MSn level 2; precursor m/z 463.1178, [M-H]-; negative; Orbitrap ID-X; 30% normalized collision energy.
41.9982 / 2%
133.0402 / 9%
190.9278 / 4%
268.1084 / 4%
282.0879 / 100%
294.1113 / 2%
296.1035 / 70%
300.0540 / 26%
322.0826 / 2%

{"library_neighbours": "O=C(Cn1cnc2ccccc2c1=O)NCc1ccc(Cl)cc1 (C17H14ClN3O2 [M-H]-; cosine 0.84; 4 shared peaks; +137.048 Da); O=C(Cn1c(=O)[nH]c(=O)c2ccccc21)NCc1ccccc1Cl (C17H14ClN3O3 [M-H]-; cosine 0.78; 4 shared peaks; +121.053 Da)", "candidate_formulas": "C24H21ClN4O4 (-0.1 ppm), C17H20F4N6O3S (-0.6 ppm), C19H18F2N6O6 (-1.1 ppm); 177 CHNOPSFCl formulas within 5 ppm", "formula": "C24H21ClN4O4", "smiles": "COc1ccc(Cn2c(=O)c3ncccc3n(CC(=O)NCc3ccccc3Cl)c2=O)cc1"}
